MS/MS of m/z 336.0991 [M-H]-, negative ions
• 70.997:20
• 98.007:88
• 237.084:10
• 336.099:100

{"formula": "C16H17F2N3OS", "smiles": "Cc1ncsc1C(=O)NC1CCN(C)C1c1ccc(F)c(F)c1", "instrument": "Bruker timsTOF Pro 2", "collision_energy": "20 eV", "ccs": "176.9"}
